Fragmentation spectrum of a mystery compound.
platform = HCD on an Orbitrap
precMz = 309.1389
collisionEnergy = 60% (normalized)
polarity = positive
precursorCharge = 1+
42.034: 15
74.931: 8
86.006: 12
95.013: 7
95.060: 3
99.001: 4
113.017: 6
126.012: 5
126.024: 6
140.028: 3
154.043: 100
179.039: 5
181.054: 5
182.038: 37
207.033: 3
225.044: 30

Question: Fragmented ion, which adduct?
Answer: [M+H]+
Question: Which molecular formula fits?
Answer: C14H20N4O2S
Question: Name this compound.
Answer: 3-hexyl-1-methyl-6,7-dihydro[1,3]thiazolo[2,3-f]purine-2,4(1H,3H)-dione
Question: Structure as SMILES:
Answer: CCCCCCn1c(=O)c2c(nc3n2CCS3)n(C)c1=O
